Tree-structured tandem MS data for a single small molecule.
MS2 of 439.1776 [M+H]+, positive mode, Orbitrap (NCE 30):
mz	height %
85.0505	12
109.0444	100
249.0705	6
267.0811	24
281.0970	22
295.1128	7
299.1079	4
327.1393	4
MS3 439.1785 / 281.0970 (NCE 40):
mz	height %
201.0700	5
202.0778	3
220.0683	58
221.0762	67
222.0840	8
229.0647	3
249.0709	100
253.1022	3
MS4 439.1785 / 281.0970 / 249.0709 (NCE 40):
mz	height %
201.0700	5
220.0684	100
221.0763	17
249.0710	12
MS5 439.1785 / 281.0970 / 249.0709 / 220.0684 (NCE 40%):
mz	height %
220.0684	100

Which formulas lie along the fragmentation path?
C23H24FN4O4+, minus C5H10N4O2 gives C18H14FO2+, minus CH4O gives C17H10FO+, minus CHO gives C16H9F+
- MolecularFormula: C23H23FN4O4
- In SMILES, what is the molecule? CCOc1cc(C2C(C(=O)OC)=C(C)Nc3ncnn32)ccc1OCc1ccccc1F
